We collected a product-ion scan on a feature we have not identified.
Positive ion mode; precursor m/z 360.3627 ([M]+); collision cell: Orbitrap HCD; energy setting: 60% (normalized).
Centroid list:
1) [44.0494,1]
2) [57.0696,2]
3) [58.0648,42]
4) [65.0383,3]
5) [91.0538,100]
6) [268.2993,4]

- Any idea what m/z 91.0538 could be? C7H7+
- Losses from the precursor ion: C7H8 (toluene) to 268.2993
- Which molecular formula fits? C25H46N+
- Top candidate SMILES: C(c1ccccc1)[N+](C)(C)CCCCCCCCCCCCCCCC
- Name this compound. Cetalkonium
